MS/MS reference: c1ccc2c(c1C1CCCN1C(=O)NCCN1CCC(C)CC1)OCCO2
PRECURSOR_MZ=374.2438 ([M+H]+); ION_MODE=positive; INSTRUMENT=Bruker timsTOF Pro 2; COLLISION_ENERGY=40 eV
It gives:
over 30%: 275.1395 [C15H19N2O3+],189.0918 [C12H13O2+],169.1344 [C9H17N2O+] | 5 to 30%: 206.1185 [C12H16NO2+],163.0396,149.0607 [C9H9O2+],126.1286 [C8H16N+],99.0565 [C4H7N2O+] | up to 5%: 232.0973 [C13H14NO3+],174.0687,145.0653 [C10H9O+],139.0870 [C7H11N2O+],117.0706 [C9H9+]
CCS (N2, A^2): 193.1
